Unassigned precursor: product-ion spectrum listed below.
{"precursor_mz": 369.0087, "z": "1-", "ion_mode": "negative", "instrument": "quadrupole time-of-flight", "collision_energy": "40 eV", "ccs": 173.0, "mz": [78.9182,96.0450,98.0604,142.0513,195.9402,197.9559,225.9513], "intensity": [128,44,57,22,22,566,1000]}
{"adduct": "[M-H]-", "formula": "C14H15BrN2O5", "smiles": "CN(CC(=O)O)C(=O)CCN1C(=O)COc2cc(Br)ccc21"}
